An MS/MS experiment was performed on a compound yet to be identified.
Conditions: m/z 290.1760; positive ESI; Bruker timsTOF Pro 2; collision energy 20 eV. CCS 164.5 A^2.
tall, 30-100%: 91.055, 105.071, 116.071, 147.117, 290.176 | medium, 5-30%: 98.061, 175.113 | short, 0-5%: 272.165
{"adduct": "[M+H]+", "fragments": "116.071 C5H10NO2+; 105.071 C8H9+; 91.055 C7H7+", "diagnostic_ions": "91.055 = benzyl/tropylium", "formula": "C17H23NO3", "groups": "carboxylic acid; amide; benzene ring; pyrrolidine", "smiles": "CC(C)C(Cc1ccccc1)C(=O)N1CCC(C(=O)O)C1"}
